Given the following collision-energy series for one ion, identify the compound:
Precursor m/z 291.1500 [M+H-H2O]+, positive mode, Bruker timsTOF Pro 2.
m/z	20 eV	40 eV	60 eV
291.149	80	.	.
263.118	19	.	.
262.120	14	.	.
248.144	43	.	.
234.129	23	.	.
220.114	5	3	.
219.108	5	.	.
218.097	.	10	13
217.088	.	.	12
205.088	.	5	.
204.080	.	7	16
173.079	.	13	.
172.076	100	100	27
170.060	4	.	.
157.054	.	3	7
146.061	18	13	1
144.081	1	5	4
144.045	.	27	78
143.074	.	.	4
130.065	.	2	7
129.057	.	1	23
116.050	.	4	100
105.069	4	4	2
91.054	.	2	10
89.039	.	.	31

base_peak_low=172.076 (C11H10NO+); base_peak_high=116.050 (C8H6N+)
1. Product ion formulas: 263.118 C17H15N2O+; 172.076 C11H10NO+; 146.061 C9H8NO+; 144.045 C9H6NO+; 129.057 C9H7N+; 116.050 C8H6N+; 91.054 C7H7+; 89.039 C7H5+
2. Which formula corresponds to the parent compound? C19H20N2O2
3. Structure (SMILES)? CCn1cc(C(=O)NCc2cccc(CO)c2)c2ccccc21
